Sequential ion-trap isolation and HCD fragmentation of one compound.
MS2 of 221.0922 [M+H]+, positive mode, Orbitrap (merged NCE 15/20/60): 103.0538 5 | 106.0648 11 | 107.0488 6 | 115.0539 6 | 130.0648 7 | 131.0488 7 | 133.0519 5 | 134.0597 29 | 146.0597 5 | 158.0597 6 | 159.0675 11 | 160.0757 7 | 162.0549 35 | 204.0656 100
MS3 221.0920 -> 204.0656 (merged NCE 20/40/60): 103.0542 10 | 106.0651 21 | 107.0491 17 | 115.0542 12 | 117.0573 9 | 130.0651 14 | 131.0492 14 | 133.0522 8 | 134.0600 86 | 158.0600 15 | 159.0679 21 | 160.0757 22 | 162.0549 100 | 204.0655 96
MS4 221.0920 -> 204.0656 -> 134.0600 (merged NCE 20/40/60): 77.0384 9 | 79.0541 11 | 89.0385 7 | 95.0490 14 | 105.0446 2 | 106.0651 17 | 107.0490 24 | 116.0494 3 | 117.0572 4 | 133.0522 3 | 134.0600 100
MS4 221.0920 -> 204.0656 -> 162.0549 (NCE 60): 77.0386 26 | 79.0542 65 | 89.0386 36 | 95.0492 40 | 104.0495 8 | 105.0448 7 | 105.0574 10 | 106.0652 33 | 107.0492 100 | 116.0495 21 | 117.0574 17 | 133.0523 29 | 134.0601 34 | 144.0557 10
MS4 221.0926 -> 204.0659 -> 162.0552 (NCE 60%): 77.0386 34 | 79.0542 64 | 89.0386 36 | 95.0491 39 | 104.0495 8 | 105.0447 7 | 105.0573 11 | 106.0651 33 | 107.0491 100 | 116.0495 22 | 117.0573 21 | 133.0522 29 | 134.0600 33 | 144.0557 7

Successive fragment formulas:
C11H13N2O3+ -(H3N)-> C11H10NO3+ -(C3H2O2)-> C8H8NO+
C11H13N2O3+ -(H3N)-> C11H10NO3+ -(C2H2O)-> C9H8NO2+
C11H13N2O3+ -(H3N)-> C11H10NO3+ -(C2H2O)-> C9H8NO2+
Proposed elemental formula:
C11H12N2O3
Compound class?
Indoles and derivatives / Tryptamines and derivatives
Common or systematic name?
5-hydroxy-L-tryptophan
Identify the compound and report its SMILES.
NC(Cc1c[nH]c2ccc(O)cc12)C(=O)O
What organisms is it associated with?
Homo sapiens
